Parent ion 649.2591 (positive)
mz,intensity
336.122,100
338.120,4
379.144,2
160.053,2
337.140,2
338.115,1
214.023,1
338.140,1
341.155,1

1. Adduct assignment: [2M+Na]+
2. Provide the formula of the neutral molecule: C15H23NO4S
3. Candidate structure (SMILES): COc1cc(C)c(C(C)C)cc1S(=O)(=O)N1CCOCC1
4. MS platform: Bruker timsTOF Pro 2
5. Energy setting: 60 eV
6. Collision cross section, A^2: 259.0
